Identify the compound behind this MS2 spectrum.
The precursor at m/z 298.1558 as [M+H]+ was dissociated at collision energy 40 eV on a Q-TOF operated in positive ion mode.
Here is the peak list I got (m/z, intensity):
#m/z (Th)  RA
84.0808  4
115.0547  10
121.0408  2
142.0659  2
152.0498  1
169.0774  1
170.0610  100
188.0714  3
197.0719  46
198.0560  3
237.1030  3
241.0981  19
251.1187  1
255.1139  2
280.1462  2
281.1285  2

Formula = C17H19N3O2
Smiles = CC1CN(C(=O)c2cc(Oc3ccccc3)ccn2)CCN1
Name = 3-methyl-1-(4-phenoxypyridine-2-carbonyl)piperazine
